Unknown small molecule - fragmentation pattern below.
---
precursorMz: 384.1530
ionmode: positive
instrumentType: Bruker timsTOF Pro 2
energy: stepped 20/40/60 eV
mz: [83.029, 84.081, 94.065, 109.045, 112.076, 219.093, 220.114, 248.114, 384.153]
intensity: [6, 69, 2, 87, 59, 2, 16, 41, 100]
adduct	[M+H]+
neutral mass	383.1445
diagnostic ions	109.045 = fluorobenzyl; 84.081 = tetrahydropyridinium (piperidine type)
formula	C21H19F2N3O2
groups	amide; benzene ring; piperidine; aryl fluoride
name	2-(2-fluorophenyl)-1-{3-[3-(4-fluorophenyl)-1,2,4-oxadiazol-5-yl]piperidin-1-yl}ethan-1-one
smiles	O=C(Cc1ccccc1F)N1CCCC(c2nc(-c3ccc(F)cc3)no2)C1
